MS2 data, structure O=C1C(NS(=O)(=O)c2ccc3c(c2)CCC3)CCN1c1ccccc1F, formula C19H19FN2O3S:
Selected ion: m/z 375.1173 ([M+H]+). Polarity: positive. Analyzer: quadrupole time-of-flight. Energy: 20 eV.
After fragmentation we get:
<peaks>
117.070 12
124.056 12
165.037 100
181.032 24
193.078 27
304.080 2
357.108 4
375.118 92
</peaks>
